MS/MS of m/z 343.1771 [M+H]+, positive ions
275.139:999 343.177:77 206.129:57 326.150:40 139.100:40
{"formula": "C18H22N4O3", "smiles": "c1cc(C(N)=O)ccc1OCC(=O)N1CCCCC1Cn1cccn1", "instrument": "Bruker timsTOF Pro 2", "collision_energy": "20 eV", "ccs": "173.2"}
